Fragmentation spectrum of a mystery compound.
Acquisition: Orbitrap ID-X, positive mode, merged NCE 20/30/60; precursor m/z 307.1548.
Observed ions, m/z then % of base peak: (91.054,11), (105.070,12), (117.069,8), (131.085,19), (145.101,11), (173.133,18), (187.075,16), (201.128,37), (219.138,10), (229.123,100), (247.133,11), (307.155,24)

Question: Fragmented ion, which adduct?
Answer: [M+H]+
Question: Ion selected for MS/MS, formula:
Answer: C17H23O5+
Question: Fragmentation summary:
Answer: 247.133 C15H19O3+, 229.123 C15H17O2+, 201.128 C14H17O+, 187.075 C12H11O2+, 173.133 C13H17+, 131.085 C10H11+, 105.070 C8H9+, 91.054 C7H7+
Question: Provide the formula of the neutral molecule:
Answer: C17H22O5
Question: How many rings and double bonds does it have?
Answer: 7
Question: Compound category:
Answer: Terpene lactones
Question: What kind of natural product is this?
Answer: Terpenoids / Sesquiterpenoids
Question: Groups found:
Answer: ester; lactone; alcohol
Question: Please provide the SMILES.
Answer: C=C1CCC(OC(C)=O)C2(C)CC3(O)OC(=O)C(C)=C3CC12
Question: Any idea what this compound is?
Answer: (9a-hydroxy-3,8a-dimethyl-5-methylidene-2-oxo-4,4a,6,7,8,9-hexahydrobenzo[f][1]benzofuran-8-yl) acetate
Question: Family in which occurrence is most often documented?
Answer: Apiaceae
